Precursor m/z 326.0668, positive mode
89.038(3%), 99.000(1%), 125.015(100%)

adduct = [M+H]+
formula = C15H11ClF3N3
diagnostic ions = 125.015 = chlorobenzyl
rdbe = 10
class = Benzimidazoles
smiles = Nc1nc2cc(C(F)(F)F)ccc2n1Cc1ccc(Cl)cc1
instrument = Orbitrap ID-X
collision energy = NCE 60%
